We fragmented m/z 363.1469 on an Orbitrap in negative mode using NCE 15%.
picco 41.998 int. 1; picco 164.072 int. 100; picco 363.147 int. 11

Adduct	[M-H]-
Formula	C20H20N4O3
Fragments	164.072 C9H10NO2-
Rdbe	13
Smiles	CCOC(=O)c1ccc(NC(=O)NCc2ccc(-n3cccn3)cc2)cc1
